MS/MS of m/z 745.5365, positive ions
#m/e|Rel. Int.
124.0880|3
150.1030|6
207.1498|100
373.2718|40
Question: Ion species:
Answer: [2M+H]+
Question: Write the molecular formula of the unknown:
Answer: C20H32N6O
Question: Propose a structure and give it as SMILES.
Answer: CC(C)CCn1ncc(C(=O)NC(C)c2nnc3n2CCCC3)c1C(C)C
Question: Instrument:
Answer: Bruker timsTOF Pro 2
Question: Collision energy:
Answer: 60 eV
Question: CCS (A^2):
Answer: 285.3
